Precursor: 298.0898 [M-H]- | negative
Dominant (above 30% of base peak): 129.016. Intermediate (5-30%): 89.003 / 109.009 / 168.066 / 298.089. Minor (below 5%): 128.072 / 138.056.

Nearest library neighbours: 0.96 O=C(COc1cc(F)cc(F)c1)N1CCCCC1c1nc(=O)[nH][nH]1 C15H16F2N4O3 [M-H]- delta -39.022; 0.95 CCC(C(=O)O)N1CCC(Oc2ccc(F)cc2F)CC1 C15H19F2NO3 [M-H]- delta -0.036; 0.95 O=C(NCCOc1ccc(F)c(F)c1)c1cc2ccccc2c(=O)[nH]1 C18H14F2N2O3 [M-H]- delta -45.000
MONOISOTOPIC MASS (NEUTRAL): 299.0969
MolecularFormula: C14H15F2NO4
Label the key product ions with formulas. 168.066 C8H10NO3-; 138.056 C7H8NO2-; 129.016 C6H3F2O-; 128.072 C6H10NO2-; 89.003 C6HO-
Give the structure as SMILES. C1CCCC1(NC(=O)COc1ccc(F)cc1F)C(=O)O
Instrument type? Bruker timsTOF Pro 2
Which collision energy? 20/40/60 eV combined
CCS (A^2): 166.5
